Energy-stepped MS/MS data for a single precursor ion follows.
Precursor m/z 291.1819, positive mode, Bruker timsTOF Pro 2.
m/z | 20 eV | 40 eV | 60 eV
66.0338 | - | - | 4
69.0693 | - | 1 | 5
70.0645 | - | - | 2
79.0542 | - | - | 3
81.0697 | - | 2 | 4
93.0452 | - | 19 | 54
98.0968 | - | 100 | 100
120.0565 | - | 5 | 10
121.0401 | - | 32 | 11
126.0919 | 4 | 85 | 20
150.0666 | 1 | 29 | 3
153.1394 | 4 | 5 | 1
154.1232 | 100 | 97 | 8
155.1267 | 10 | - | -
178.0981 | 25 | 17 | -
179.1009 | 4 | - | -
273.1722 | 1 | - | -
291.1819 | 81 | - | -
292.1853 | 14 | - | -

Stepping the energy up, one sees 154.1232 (C9H16NO+) lose its lead to 98.0968 (C6H12N+).
Question: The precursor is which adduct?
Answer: [M+H]+
Question: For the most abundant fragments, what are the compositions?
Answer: 178.0981 C9H12N3O+, 154.1232 C9H16NO+, 150.0666 C7H8N3O+, 126.0919 C7H12NO+, 121.0401 C6H5N2O+, 98.0968 C6H12N+, 93.0452 C5H5N2+
Question: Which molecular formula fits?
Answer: C15H22N4O2
Question: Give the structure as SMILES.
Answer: Cc1cnc(C(=O)NCCCN2CCCCCC2=O)cn1
